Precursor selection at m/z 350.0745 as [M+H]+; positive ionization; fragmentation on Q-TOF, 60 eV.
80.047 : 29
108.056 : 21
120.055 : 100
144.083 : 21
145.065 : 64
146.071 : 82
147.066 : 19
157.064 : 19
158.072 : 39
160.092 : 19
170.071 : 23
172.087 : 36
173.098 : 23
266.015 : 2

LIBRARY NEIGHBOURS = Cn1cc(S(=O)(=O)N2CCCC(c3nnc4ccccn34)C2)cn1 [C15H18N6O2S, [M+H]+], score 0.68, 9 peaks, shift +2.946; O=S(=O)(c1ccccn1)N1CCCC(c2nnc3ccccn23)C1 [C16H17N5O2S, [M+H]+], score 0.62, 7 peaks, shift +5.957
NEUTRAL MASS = 349.0667
FORMULA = C14H15N5O2S2
GROUPS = sulfonamide, pyridine, piperidine, thiazole
SMILES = O=S(=O)(c1cscn1)N1CCCC(c2nnc3ccccn23)C1
